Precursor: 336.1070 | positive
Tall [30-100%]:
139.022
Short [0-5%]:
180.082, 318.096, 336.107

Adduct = [M+H]+
Neutral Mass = 335.0991
Candidate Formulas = C8H20F2N5O3PS (+1.4 ppm), C17H18FNO3S (+1.7 ppm), C17H21NO2S2 (-4.9 ppm), C8H23FN5O2PS2 (-5.2 ppm), C15H15F2N5S (-5.7 ppm); 74 CHNOPSFCl formulas within 10 ppm
Formula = C17H18FNO3S
Fragments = 318.096 C17H17FNO2S+
Groups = carboxylic acid, amide, benzene ring, thiophene, aryl fluoride
Smiles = Cc1cc(C(=O)NCC(Cc2cccc(F)c2)C(=O)O)c(C)s1
Instrument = Bruker timsTOF Pro 2
Collision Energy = 20 eV
Ccs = 173.6
